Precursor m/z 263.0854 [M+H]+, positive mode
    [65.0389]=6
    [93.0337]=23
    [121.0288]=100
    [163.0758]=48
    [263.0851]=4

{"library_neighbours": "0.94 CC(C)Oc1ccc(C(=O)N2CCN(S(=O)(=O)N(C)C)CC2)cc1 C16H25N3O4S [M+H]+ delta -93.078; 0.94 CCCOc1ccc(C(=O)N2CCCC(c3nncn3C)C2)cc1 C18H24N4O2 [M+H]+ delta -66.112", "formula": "C13H14N2O2S", "fragments": "163.0758 C10H11O2+; 121.0288 C7H5O2+; 93.0337 C6H5O+; 65.0389 C5H5+", "smiles": "CC(C)Oc1ccc(C(=O)Nc2nccs2)cc1", "instrument": "Bruker timsTOF Pro 2", "collision_energy": "20/40/60 eV combined", "ccs": "163.3"}
